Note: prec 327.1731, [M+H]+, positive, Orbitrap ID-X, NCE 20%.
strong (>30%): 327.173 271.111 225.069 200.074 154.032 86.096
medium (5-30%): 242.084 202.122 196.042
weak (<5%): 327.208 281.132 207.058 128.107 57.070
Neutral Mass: 326.1664
Precursor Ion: C16H27N2O3S+
Fragments: 271.111 C12H19N2O3S+, 225.069 C10H13N2O2S+, 154.032 C7H8NOS+
Neutral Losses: C4H8 (butene) to 271.111
Formula: C16H26N2O3S
Rdbe: 5
Groups: ester, amide, secondary amine, thiophene
Smiles: CCOC(=O)c1cc(CC)sc1NC(=O)CCNC(C)(C)C
Name: ethyl 2-[(N-tert-butyl-beta-alanyl)amino]-5-ethylthiophene-3-carboxylate
